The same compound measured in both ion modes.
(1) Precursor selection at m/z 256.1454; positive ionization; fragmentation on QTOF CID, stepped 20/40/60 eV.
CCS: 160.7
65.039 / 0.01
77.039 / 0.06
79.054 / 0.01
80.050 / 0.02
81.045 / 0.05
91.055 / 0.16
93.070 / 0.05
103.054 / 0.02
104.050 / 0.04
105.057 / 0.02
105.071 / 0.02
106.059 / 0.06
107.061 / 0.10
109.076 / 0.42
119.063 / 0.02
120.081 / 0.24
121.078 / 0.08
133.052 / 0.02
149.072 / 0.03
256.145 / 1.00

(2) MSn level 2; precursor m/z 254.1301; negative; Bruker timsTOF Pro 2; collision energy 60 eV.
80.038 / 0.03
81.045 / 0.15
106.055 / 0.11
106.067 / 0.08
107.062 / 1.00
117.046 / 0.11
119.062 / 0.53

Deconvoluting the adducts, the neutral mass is 255.1381 from 256.1454 as [M+H]+; 255.1374 from 254.1301 as [M-H]-.
What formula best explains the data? C15H17N3O. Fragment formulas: from the [M+H]+ precursor, 121.078 C7H9N2+; 120.081 C8H10N+; 109.076 C6H9N2+; 107.061 C6H7N2+; 91.055 C7H7+. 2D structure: c1(NC(=O)Cn2ccnc2C2CC2)ccccc1C.
